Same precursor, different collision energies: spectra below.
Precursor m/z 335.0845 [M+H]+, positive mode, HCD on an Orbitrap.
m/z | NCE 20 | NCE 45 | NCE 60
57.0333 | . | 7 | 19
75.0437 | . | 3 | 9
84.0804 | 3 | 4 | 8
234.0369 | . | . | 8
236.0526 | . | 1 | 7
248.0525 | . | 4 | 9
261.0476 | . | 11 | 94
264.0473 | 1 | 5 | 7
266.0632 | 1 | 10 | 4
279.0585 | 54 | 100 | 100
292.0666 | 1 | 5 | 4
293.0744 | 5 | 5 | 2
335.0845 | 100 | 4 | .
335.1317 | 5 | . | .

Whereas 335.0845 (C19H15N2O2S+) is the most intense fragment under gentle conditions, 279.0585 (C16H11N2OS+) prevails under harsh ones.
{"fragments": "279.0585 C16H11N2OS+; 266.0632 C16H12NOS+; 261.0476 C16H9N2S+; 57.0333 C3H5O+", "formula": "C19H14N2O2S", "name": "2-(2-oxopropoxy)-6-phenyl-4-(2-thienyl)nicotinonitrile", "smiles": "CC(=O)COc1nc(-c2ccccc2)cc(-c2cccs2)c1C#N"}
